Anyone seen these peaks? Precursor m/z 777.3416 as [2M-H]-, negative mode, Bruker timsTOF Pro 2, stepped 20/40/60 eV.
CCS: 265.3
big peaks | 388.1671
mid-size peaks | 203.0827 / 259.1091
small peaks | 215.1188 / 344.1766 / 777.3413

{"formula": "C23H23N3O3", "class": "Organic acids and derivatives > Carboxylic acids and derivatives", "smiles": "O=C(CCCc1c[nH]c2ccccc12)NC(Cc1c[nH]c2ccccc12)C(=O)O"}
